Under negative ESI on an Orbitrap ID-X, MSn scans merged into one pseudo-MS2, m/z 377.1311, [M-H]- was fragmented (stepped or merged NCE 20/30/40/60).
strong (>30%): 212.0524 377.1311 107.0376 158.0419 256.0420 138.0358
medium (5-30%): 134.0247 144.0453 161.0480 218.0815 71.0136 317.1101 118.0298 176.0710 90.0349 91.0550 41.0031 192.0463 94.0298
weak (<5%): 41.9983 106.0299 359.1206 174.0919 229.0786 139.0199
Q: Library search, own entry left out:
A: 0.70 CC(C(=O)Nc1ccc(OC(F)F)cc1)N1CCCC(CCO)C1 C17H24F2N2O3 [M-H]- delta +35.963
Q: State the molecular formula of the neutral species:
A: C19H20F2N2O4
Q: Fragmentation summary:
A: 212.0524 C10H8F2NO2-, 158.0419 C7H6F2NO-, 138.0358 C7H5FNO-, 134.0247 C7H4NO2-, 107.0376 C6H5NO-
Q: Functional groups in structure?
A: carboxylic acid; amide; secondary amine; benzene ring
Q: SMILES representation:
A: O=C(CC(NCCc1ccccc1)C(=O)O)Nc1ccc(OC(F)F)cc1
